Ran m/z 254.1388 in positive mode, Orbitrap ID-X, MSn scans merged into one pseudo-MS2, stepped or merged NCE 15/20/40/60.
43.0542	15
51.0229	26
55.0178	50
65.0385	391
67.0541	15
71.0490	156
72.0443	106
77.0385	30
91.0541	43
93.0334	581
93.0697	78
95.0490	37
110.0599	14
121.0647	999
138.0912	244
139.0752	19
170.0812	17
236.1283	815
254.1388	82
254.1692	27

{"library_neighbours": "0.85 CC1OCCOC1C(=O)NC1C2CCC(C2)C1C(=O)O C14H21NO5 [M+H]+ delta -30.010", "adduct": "[M+H]+", "formula": "C13H19NO4", "fragments": "236.1283 C13H18NO3+, 138.0912 C8H12NO+, 121.0647 C8H9O+, 93.0697 C7H9+, 93.0334 C6H5O+, 72.0443 C3H6NO+, 71.0490 C4H7O+, 65.0385 C5H5+", "neutral_losses": "H2O (water) to 236.1283", "smiles": "O=C(NC1C2CCC(C2)C1C(=O)O)C1CCCO1"}
